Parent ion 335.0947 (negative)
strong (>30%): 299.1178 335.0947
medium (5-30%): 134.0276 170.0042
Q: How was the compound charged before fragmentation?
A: [M+Cl]-
Q: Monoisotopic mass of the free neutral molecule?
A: 300.1256
Q: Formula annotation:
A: C12H20N4O3S
Q: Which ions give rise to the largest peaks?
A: 299.1178 C12H19N4O3S-, 134.0276 C4H8NO2S-
Q: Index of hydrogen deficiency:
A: 5
Q: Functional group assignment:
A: sulfone; urea; pyrazole
Q: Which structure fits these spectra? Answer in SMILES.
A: N(C(=O)N1CCS(=O)(=O)CC1)c1cnn(C(C)(C)C)c1
Q: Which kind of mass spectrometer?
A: Orbitrap ID-X
Q: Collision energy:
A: NCE 15%
